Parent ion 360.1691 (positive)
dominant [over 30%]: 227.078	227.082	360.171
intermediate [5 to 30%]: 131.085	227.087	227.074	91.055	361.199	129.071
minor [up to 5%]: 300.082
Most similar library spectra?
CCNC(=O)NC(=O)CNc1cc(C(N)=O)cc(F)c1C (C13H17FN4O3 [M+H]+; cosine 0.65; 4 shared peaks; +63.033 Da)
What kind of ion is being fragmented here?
[M+Na]+
So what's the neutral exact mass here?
337.1790
Which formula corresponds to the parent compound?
C20H23N3O2
Diagnostic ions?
91.055 = benzyl/tropylium
Which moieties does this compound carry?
amide, urea, benzene ring
Report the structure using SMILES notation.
CNC(=O)c1cccc(CCNC(=O)N2CCc3ccccc3C2)c1
MS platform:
Bruker timsTOF Pro 2
Energy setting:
40 eV
CCS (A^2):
176.8
